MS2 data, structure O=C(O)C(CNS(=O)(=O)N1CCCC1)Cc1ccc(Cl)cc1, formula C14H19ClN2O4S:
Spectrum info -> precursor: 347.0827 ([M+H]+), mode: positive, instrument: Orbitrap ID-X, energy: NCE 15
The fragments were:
+++ 30-100%: 151.0535 [C4H11N2O2S+], 163.0535 [C5H11N2O2S+], 329.0718 [C14H18ClN2O3S+]
++ 5-30%: 134.0270 [C4H8NO2S+], 152.0375, 179.0258 [C10H8ClO+], 347.0820 [C14H20ClN2O4S+]
+ 0-5%: 70.0651 [C4H8N+], 72.0807 [C4H10N+], 158.0837
